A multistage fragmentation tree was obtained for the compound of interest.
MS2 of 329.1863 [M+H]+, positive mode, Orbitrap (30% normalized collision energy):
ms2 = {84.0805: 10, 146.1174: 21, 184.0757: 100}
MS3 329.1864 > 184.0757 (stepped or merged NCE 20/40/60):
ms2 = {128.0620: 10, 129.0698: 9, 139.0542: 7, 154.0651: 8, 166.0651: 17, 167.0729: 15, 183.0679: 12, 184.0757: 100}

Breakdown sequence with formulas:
C19H25N2O3+ -(C7H15NO2)-> C12H10NO+
{"formula": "C19H24N2O3", "smiles": "O=C(c1c[nH]cc1Cc1ccccc1)N1CCC(OCCO)CC1"}
